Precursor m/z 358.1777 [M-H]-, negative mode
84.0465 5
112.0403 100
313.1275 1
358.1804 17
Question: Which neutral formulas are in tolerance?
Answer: C10H27FN7O4P (+1.0 ppm), C19H25N3O4 (+1.3 ppm), C18H30ClNO4 (-3.8 ppm); 49 CHNOPSFCl formulas within 10 ppm
Question: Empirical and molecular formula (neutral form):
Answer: C19H25N3O4
Question: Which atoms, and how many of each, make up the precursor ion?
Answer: C19H24N3O4-
Question: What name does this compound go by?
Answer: 1-{1-[2-(3,5-dimethylphenoxy)acetyl]azetidin-3-yl}-N-methyl-5-oxopyrrolidine-3-carboxamide
Question: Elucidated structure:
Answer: CNC(=O)C1CC(=O)N(C2CN(C(=O)COc3cc(C)cc(C)c3)C2)C1
Question: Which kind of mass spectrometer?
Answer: Bruker timsTOF Pro 2
Question: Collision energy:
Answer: 20 eV
Question: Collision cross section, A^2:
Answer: 185.8
